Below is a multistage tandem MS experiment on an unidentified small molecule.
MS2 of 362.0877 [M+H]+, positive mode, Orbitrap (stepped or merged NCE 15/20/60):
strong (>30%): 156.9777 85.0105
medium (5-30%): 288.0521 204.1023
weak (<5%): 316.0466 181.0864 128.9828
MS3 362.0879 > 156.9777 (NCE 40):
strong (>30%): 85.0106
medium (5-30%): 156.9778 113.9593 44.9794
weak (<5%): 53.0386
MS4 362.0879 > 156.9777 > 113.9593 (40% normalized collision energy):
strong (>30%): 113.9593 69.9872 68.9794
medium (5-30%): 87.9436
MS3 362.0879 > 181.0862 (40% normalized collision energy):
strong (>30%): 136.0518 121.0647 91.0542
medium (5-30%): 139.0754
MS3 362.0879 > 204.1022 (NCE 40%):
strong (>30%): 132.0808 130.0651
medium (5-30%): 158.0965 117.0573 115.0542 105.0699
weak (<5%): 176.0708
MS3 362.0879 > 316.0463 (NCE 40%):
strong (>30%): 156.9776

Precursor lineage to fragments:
C18H20NO3S2+ -(C12H15NO2)-> C6H5OS2+ -(C2H3O)-> C4H2S2+
C18H20NO3S2+ -(C6H6OS2)-> C12H14NO2+
C18H20NO3S2+ -(C2H6O)-> C16H14NO2S2+
FORMULA: C18H19NO3S2
CLASS: Organic acids and derivatives > Carboxylic acids and derivatives > Amino acids, peptides, and analogues
SMILES: CCOC(=O)C1Cc2ccccc2CN1C(=O)c1ccc(SC)s1
